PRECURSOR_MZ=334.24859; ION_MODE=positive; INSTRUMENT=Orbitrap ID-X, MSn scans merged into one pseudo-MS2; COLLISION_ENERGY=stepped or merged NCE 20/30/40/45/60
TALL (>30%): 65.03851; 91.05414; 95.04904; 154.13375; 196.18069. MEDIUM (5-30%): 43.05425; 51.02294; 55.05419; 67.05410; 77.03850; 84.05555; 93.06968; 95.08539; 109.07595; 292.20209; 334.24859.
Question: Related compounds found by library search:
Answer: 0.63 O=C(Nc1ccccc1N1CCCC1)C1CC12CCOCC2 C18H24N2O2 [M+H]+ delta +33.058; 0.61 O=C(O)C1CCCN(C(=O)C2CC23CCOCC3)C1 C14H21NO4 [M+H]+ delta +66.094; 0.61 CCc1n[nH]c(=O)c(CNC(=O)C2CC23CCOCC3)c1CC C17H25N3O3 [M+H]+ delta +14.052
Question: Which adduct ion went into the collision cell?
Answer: [M+H]+
Question: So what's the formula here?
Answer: C19H31N3O2
Question: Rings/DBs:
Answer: 6
Question: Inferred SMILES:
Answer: CC(C)CCn1ncc(NC(=O)C2CC23CCOCC3)c1C(C)C
